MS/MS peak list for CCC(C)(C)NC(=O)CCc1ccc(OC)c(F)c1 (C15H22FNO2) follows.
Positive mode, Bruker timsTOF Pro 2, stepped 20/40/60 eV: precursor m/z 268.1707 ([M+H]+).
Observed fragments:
139.0563 1000 = C8H8FO+; 198.0934 187 = C10H13FNO2+; 77.0388 78 = C6H5+; 181.0670 50 = C10H10FO2+; 96.0376 43 = C6H5F+; 105.0342 41; 153.0719 24 = C9H10FO+; 109.0456 23 = C7H6F+
